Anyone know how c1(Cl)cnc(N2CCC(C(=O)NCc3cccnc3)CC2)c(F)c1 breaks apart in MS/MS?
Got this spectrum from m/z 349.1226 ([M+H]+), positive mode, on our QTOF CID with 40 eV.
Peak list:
m/z (Th)     I(rel)       ion
--------------------------------------
92.0497      13           C6H6N+
159.0128     100          C6H5ClFN2+
185.0283     23           C8H7ClFN2+
213.0597     32           C10H11ClFN2+
241.0544     20           C11H11ClFN2O+
CCS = 178.1
